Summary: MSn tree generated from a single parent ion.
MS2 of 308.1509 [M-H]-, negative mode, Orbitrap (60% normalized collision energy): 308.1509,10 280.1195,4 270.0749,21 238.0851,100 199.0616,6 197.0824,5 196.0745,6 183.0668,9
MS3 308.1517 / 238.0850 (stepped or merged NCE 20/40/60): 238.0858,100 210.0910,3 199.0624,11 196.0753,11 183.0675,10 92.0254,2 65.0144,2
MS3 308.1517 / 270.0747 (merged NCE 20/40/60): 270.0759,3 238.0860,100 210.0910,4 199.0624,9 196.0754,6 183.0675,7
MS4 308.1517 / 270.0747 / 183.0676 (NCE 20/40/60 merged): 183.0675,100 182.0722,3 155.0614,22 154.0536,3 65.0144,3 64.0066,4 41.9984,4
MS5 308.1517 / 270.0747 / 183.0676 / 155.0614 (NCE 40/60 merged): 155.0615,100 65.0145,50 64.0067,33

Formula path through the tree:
C17H18N5O-, minus C4H8N gives C13H10N4O-
State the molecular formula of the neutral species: C17H19N5O
Proper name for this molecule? 2-(3-METHYLPHENYL)-5-[(PYRROLIDIN-1-YL)METHYL]-4H,7H-[1,2,4]TRIAZOLO[1,5-A]PYRIMIDIN-7-ONE
Structure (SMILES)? Cc1cccc(-c2nc3nc(CN4CCCC4)cc(=O)n3[nH]2)c1
